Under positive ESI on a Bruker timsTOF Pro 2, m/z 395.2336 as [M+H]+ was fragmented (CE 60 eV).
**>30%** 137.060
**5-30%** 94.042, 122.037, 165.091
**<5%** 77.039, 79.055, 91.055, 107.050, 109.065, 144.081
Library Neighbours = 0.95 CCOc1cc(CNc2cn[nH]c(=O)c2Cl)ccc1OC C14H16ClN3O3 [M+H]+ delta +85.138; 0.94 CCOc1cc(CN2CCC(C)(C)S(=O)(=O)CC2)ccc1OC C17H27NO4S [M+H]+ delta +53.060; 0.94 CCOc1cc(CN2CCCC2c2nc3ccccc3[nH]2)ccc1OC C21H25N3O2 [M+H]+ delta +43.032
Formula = C24H30N2O3
Precursor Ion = C24H31N2O3+
Fragments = 165.091 C10H13O2+, 137.060 C8H9O2+, 122.037 C7H6O2+, 109.065 C7H9O+, 94.042 C6H6O+
Groups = lactam; methoxy; aniline nitrogen; benzene ring
Smiles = CCOc1cc(CN2CC(CCN3CCCC3=O)c3ccccc32)ccc1OC
